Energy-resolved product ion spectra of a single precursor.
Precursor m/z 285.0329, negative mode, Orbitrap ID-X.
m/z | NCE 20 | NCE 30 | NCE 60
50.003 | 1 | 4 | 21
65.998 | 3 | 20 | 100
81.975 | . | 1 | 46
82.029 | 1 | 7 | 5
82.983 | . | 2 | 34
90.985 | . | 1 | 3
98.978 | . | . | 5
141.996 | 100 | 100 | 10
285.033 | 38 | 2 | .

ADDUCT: [M-H]-
FRAGMENTS: 141.996 C5H4NO2S-; 82.983 C3HNS-; 81.975 C3NS-
FORMULA: C14H10N2O3S
CLASS: Indolecarboxylic acids and derivatives
SMILES: O=C(c1nc(C(=O)OC)cs1)c1c[nH]c2ccccc12
